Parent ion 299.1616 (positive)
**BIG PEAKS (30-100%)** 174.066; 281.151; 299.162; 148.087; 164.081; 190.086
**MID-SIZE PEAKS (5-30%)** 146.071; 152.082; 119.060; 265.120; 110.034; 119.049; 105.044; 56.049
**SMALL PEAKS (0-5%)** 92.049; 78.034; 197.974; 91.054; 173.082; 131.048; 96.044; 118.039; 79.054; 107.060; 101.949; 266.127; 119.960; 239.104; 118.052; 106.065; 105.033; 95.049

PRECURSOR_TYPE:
[M+H]+
Composition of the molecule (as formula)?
C15H18N6O
Formula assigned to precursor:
C15H19N6O+
Unsaturation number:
10
Give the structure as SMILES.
n1cc(C(=O)Nc2cc(C(C)C)[nH]n2)cc2c(C)nn(C)c12
Which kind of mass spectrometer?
Orbitrap ID-X
Energy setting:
NCE 20/30/60 merged
